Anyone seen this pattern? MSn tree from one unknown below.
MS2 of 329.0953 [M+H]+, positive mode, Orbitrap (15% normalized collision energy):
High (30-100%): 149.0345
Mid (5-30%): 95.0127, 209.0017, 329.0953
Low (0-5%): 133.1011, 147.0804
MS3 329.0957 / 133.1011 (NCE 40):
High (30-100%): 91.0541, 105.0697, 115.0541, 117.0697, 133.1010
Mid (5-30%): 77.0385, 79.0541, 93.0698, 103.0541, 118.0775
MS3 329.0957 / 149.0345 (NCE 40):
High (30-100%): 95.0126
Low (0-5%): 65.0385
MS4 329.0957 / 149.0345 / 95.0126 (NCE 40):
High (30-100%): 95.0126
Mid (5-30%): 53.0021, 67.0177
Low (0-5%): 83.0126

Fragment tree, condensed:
C17H17N2O3S+, minus C7H4N2O3S gives C10H13+
1. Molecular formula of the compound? C17H16N2O3S
2. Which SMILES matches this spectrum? Cc1cc(C)c(C(=O)CSc2nnc(-c3ccco3)o2)c(C)c1
